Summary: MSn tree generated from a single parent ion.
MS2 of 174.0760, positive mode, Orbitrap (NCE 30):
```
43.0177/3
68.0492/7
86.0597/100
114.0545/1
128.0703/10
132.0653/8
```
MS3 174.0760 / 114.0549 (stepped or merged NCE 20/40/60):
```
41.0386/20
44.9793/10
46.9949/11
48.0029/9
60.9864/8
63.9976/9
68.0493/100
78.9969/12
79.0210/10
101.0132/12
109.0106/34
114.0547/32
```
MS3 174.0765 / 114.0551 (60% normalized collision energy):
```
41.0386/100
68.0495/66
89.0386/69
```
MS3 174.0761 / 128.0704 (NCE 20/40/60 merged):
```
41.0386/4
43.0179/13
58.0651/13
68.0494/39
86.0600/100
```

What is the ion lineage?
C7H12NO4+, minus C2H4O2 gives C5H8NO2+
C7H12NO4+, minus C2H4O2 gives C5H8NO2+
C7H12NO4+, minus CH2O2 gives C6H10NO2+
Question: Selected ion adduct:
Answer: [M+H]+
Question: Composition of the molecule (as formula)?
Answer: C7H11NO4
Question: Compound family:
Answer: Carboxylic acids and derivatives / Amino acids, peptides, and analogues
Question: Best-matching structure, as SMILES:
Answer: CC(=O)N1CC(O)CC1C(=O)O
